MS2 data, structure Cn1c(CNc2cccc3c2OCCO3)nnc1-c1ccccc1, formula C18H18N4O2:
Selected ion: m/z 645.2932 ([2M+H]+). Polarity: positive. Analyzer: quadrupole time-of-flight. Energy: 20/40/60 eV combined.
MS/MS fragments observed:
160.0879, 382 (C9H10N3+) | 164.0713, 127 (C9H10NO2+) | 172.0879, 181 (C10H10N3+) | 323.1509, 1000 (C18H19N4O2+)
